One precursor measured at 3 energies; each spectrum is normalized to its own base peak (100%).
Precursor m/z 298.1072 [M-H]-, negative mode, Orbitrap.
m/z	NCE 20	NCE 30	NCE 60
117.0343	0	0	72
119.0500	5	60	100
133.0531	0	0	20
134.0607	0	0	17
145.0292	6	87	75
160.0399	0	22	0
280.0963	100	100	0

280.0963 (C17H14NO3-) is most intense at low collision energy but is overtaken by 119.0500 (C8H7O-) at high collision energy.
{"formula": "C17H17NO4", "name": "N-trans-p-Coumaroyloctopamine", "smiles": "c1cc(C(O)CNC(=O)C=Cc2ccc(O)cc2)ccc1O", "main_family": "Solanaceae"}
